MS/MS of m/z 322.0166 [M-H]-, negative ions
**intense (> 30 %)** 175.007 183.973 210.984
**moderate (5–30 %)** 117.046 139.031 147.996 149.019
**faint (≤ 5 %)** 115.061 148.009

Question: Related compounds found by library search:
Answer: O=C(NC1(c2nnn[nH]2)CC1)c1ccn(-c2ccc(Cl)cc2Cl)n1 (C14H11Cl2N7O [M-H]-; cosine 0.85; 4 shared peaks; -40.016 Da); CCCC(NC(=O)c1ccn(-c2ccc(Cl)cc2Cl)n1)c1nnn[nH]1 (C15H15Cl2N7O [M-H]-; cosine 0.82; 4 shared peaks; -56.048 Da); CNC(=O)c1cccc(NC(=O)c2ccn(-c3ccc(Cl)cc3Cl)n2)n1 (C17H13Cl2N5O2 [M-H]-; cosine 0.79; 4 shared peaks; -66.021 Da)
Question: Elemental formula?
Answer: C14H11Cl2N3O2
Question: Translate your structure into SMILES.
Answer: c1cc(Cl)c2ccc(NC(=O)C3CNC(=O)C3)nc2c1Cl
Question: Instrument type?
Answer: Bruker timsTOF Pro 2
Question: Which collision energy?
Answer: 60 eV
Question: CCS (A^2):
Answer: 172.9
